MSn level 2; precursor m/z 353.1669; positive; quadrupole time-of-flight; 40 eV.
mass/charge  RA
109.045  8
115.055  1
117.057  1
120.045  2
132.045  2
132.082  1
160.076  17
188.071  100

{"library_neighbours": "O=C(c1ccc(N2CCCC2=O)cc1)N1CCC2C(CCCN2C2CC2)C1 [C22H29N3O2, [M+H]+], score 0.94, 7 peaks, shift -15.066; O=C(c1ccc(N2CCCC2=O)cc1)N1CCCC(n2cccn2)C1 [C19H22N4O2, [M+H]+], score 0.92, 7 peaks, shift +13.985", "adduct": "[M+H]+", "neutral_mass": "352.1587", "formula": "C21H21FN2O2", "smiles": "O=C1CCCN1c1ccc(C(=O)N(Cc2ccccc2F)C2CC2)cc1"}
